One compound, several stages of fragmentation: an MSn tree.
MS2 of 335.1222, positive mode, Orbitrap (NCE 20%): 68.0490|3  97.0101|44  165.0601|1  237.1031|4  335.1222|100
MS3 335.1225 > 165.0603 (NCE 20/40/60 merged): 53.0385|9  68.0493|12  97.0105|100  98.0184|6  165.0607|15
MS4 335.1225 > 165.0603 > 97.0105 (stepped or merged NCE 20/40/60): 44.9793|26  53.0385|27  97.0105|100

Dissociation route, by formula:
C17H20FN2O2S+ -(C8H9FNO2)-> C9H11NS+ -(C4H6N)-> C5H5S+
Which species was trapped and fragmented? [M+H]+. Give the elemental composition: C17H19FN2O2S. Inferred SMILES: c1(F)ccc(OCC(=O)NC2CCN(Cc3ccsc3)C2)cc1. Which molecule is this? 2-(4-fluorophenoxy)-N-{1-[(thiophen-3-yl)methyl]pyrrolidin-3-yl}acetamide.
